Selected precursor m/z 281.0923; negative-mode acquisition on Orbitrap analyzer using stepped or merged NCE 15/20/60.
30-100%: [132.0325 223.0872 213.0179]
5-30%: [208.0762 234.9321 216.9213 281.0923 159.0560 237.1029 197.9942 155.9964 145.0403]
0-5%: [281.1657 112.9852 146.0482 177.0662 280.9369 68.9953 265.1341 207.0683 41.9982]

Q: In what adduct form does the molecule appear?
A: [M-H]-
Q: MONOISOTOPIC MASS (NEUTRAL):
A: 282.1004
Q: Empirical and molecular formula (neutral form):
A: C16H14N2O3
Q: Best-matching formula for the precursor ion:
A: C16H13N2O3-
Q: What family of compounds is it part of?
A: Benzopyrazoles / Indazoles
Q: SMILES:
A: O=C(O)COc1nn(Cc2ccccc2)c2ccccc12
Q: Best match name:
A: bendazac
